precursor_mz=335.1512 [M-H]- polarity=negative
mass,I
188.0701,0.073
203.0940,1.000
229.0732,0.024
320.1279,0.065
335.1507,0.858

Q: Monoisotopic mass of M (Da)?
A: 336.1586
Q: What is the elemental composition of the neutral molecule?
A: C19H20N4O2
Q: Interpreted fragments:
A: 320.1279 C18H16N4O2-; 203.0940 C10H11N4O-
Q: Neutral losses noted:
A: CH3 (a methyl radical) to 320.1279
Q: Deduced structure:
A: COc1ccc(-c2nc(CNC(=O)Cc3ccccc3C)n[nH]2)cc1
Q: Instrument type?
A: Bruker timsTOF Pro 2
Q: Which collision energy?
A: 20 eV
Q: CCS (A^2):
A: 201.7
